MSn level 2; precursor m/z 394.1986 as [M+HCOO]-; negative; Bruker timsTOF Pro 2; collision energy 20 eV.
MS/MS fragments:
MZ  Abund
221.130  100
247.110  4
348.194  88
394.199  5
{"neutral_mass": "349.2002", "formula": "C18H27N3O4", "smiles": "COc1ccc(CCNC(=O)C(C)NC(=O)NCC2CCCO2)cc1"}
